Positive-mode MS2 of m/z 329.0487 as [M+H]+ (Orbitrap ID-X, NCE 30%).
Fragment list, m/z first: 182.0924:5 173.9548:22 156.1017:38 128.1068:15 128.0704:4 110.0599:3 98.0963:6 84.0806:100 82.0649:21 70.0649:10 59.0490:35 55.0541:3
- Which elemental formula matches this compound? C13H17BrN2O3
- Molecular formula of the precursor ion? C13H18BrN2O3+
- Which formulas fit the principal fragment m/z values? 156.1017 C8H14NO2+, 84.0806 C5H10N+, 59.0490 C3H7O+
- How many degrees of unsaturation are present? 6
- Please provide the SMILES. CCOCC(=O)N1CCC(Oc2ncccc2Br)C1
